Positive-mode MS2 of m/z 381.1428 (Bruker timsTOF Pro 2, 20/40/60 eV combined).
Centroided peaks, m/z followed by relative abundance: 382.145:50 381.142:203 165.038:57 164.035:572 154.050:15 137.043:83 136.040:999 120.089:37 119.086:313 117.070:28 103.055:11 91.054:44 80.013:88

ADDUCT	[M+H]+
FORMULA	C19H19F3N2O3
SMILES	Cc1ccc(CCN(CC(F)(F)F)C(=O)c2ccc3c(n2)OCCO3)cc1
